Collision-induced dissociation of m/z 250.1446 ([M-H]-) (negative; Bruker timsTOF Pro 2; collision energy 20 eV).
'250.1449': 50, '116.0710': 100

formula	C14H21NO3
smiles	CCCN(CCc1ccc(OC)cc1)CC(=O)O
